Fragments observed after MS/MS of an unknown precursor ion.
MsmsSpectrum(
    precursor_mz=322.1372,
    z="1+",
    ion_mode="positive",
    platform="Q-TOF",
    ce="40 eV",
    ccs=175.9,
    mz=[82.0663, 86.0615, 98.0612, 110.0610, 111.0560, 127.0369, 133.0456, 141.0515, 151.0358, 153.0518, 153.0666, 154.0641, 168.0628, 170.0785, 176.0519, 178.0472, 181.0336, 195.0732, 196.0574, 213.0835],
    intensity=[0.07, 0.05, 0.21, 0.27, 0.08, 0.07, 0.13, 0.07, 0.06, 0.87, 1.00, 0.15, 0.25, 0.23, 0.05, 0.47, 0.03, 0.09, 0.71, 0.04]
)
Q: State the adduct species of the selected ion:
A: [M+H]+
Q: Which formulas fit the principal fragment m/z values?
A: 196.0574 C10H8F2NO+; 195.0732 C10H9F2N2+; 178.0472 C10H6F2N+; 170.0785 C9H10F2N+; 168.0628 C9H8F2N+; 153.0666 C7H9N2O2+; 153.0518 C9H7F2+; 98.0612 C5H8NO+
Q: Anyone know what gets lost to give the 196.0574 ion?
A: C6H10N2O
Q: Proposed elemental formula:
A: C16H17F2N3O2
Q: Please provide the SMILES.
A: Cc1noc(C)c1CNC(=O)N1CCc2c(F)ccc(F)c2C1
